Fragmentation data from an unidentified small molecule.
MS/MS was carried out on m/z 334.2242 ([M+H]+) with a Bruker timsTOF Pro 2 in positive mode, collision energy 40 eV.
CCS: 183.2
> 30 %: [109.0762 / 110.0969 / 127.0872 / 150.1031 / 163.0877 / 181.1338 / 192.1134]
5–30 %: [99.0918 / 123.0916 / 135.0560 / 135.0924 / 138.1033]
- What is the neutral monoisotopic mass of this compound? 333.2165
- Any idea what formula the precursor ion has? C17H28N5O2+
- Fragment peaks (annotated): 163.0877 C9H11N2O+; 127.0872 C6H11N2O+; 109.0762 C6H9N2+
- Formula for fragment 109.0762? C6H9N2+
- Which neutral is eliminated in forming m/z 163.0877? C8H17N3O
- Elemental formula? C17H27N5O2
- Degrees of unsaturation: 7
- What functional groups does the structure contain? amide, lactam, secondary amine, pyrrolidine, pyrazole
- Propose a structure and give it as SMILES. CCN1CCCN(C(=O)C2CNCC2c2cnn(C)c2C)CC1=O
- Structure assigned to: 4-[(3R,4S)-4-(1,5-dimethyl-1H-pyrazol-4-yl)pyrrolidine-3-carbonyl]-1-ethyl-1,4-diazepan-2-one
